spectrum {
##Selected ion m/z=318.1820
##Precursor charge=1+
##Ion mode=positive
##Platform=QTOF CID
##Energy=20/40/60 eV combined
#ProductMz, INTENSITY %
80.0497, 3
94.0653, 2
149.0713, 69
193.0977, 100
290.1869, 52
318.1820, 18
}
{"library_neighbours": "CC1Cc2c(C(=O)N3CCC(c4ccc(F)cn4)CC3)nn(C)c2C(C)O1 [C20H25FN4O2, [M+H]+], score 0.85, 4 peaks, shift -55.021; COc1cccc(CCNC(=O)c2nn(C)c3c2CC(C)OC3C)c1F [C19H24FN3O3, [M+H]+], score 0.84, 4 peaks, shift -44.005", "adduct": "[M+H-NH3]+", "formula": "C17H26N4O3", "precursor_ion": "C17H24N3O3+", "fragments": "290.1869 C16H24N3O2+, 193.0977 C10H13N2O2+, 149.0713 C8H9N2O+", "rdbe": "7", "groups": "amide; pyrazole", "smiles": "CC1Cc2c(C(=O)N(C)C3(C(N)=O)CCCC3)nn(C)c2C(C)O1", "name": "rac-(5R,7S)-N-(1-carbamoylcyclopentyl)-N,1,5,7-tetramethyl-1H,4H,5H,7H-pyrano[3,4-c]pyrazole-3-carboxamide"}
